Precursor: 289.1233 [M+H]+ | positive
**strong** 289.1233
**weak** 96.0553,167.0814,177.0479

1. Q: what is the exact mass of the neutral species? 288.1157
2. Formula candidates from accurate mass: C13H16N6S (+1.1 ppm), C12H20F4OS (-3.7 ppm), C10H14F2N6O2 (+4.8 ppm); 19 CHNOPSFCl formulas within 5 ppm
3. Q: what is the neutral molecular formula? C13H16N6S
4. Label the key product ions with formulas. 96.0553 C4H6N3+
5. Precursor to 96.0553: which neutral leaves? C9H11N3S
6. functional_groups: thiophene, pyrimidine
7. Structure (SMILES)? c1(CC)cc2c(NCc3cnn(C)n3)nc(C)nc2s1
8. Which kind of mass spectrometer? Orbitrap ID-X
9. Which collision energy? NCE 20%
